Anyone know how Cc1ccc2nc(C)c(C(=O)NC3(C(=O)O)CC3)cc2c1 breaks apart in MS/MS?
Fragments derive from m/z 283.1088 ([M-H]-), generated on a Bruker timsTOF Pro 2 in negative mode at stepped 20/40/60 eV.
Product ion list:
- +++ over 30%: 156.082; 210.080; 239.119; 283.109
- ++ 5 to 30%: 170.097; 224.096
- + up to 5%: 209.072; 209.108; 211.123; 237.104
